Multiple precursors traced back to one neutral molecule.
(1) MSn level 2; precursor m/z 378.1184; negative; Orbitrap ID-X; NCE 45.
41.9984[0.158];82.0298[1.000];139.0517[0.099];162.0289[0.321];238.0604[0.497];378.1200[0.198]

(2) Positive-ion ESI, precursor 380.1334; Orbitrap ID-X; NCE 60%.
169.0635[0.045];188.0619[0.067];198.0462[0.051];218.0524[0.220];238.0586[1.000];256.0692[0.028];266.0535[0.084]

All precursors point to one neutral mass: 379.1257 from 378.1184 as [M-H]-, 379.1261 from 380.1334 as [M+H]+.
What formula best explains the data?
C17H16F3N5O2
Interpreted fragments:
from the [M+H]+ precursor, 266.0535 C12H7F3N3O+, 238.0586 C11H7F3N3+, 218.0524 C11H6F2N3+, 198.0462 C11H5FN3+, 169.0635 C10H7N3+
Top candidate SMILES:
O=C1CC(CNC(=O)c2cccc(Nc3nccc(C(F)(F)F)n3)c2)CN1
What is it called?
N-[(5-oxopyrrolidin-3-yl)methyl]-3-{[4-(trifluoromethyl)pyrimidin-2-yl]amino}benzamide
